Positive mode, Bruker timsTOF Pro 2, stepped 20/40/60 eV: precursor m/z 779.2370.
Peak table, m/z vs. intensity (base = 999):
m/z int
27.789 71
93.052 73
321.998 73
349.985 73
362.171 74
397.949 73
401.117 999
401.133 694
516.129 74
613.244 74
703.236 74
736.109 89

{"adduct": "[2M+Na]+", "formula": "C18H22N2O5S", "precursor_ion": "C36H44N4NaO10S2+", "smiles": "CCOc1ccc(S(=O)(=O)N2CCN(C(=O)c3occc3C)CC2)cc1"}
